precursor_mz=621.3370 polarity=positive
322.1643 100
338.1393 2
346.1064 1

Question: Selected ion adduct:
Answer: [2M+Na]+
Question: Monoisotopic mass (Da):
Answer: 299.1746
Question: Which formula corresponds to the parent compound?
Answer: C16H21N5O
Question: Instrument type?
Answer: Bruker timsTOF Pro 2
Question: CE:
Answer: stepped 20/40/60 eV
Question: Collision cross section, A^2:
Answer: 248.7
